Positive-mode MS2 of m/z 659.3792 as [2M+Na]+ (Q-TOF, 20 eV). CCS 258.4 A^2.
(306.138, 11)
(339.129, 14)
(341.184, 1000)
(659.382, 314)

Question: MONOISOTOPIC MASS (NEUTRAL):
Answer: 318.1943
Question: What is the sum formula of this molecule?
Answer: C18H26N2O3
Question: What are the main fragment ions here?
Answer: 341.184 C18H26N2NaO3+
